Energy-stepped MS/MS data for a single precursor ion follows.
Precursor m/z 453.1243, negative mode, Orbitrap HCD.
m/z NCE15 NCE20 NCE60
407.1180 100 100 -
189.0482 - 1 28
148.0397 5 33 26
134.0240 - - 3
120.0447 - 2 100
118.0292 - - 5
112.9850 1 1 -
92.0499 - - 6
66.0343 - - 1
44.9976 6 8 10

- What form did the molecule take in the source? [M+HCOO]-
- Give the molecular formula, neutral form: C21H20N4O3S
- Inferred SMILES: O=C(Cn1c(=O)oc2ccccc21)NCCn1nc(-c2cccs2)cc1C1CC1
